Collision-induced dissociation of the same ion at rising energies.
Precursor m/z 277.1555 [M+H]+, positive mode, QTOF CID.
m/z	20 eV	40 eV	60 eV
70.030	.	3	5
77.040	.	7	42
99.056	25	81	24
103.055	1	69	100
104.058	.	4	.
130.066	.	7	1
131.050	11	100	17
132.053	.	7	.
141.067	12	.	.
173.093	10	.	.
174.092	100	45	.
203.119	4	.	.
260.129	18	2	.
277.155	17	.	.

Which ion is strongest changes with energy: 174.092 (C11H12NO+) at the low end, 103.055 (C8H7+) at the high end.
Q: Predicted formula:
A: C15H20N2O3
Q: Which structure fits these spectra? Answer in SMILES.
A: COC(=O)CCN1CCNC(=O)CC1c1ccccc1
